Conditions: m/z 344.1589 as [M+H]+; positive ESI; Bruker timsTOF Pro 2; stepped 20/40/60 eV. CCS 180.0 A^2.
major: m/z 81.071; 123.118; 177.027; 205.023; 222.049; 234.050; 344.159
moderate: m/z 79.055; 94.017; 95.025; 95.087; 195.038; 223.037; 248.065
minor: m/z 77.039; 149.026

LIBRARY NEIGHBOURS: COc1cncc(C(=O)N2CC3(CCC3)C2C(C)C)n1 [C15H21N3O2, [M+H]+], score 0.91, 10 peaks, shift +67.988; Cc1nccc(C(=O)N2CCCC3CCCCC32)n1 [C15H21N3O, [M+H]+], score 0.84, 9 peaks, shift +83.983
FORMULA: C16H20F3N3O2
FRAGMENTS: 234.050 C8H7F3N3O2+; 205.023 C7H4F3N2O2+; 177.027 C6H4F3N2O+
SMILES: CC(C)C1N(C(=O)c2ccc(OCC(F)(F)F)nn2)CC12CCC2
